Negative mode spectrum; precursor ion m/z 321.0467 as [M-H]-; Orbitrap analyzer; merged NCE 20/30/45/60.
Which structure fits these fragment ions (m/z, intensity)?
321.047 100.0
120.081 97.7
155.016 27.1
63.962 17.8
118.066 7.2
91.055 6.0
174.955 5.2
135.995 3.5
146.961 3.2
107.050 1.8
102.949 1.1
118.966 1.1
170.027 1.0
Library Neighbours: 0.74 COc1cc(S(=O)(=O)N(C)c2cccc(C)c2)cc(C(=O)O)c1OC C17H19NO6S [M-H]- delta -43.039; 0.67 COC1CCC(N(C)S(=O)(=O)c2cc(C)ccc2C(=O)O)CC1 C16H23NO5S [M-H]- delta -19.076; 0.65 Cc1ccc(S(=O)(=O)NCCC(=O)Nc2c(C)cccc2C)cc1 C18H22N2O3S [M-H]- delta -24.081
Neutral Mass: 322.0543
Formula: C15H15ClN2O2S
Groups: sulfonamide; benzene ring; aryl chloride
Smiles: CN=C(NS(=O)(=O)c1ccc(C)cc1)c1ccc(Cl)cc1
Name: (E)-4-chloro-N-methyl-N'-tosylbenzimidamide
